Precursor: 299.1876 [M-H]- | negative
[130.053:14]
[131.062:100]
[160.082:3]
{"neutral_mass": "300.1950", "formula": "C17H24N4O", "fragments": "131.062 C8H7N2-, 130.053 C8H6N2-", "smiles": "C1(C)CCCCC1NC(=O)NCCc1nc2ccccc2[nH]1", "instrument": "Bruker timsTOF Pro 2", "collision_energy": "60 eV", "ccs": "187.6"}
